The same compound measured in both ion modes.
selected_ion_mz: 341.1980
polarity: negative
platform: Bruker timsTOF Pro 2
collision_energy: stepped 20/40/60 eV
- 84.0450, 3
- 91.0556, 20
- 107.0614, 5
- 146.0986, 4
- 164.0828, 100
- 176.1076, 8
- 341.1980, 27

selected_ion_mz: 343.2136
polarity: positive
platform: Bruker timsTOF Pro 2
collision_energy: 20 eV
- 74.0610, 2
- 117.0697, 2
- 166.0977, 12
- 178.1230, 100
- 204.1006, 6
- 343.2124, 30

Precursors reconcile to 342.2053 from 341.1980 as [M-H]-; 342.2063 from 343.2136 as [M+H]+.
1. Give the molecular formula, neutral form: C19H26N4O2
2. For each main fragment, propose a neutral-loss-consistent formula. from the [M+H]+ precursor, 204.1006 C12H14NO2+, 178.1230 C11H16NO+, 166.0977 C8H12N3O+
3. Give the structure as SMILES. c1n[nH]c(C)c1CCCNC(=O)N1CCOC(Cc2ccccc2)C1
